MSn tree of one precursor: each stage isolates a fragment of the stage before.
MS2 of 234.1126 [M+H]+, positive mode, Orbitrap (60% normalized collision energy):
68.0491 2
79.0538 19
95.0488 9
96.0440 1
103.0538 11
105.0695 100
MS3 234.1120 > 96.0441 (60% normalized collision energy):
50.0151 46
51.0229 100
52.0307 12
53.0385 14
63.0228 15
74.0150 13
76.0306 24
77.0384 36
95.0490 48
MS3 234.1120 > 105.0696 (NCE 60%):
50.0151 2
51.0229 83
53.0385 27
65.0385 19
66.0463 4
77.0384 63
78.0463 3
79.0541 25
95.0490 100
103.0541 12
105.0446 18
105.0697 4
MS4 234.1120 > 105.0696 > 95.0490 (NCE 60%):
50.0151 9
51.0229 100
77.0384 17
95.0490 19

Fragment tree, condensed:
C13H16NO3+ -(C8H10O2)-> C5H6NO+
C13H16NO3+ -(C5H7NO3)-> C8H9+
FORMULA	C13H15NO3
SMILES	Cc1ccc(CN2CC(C(=O)O)CC2=O)cc1
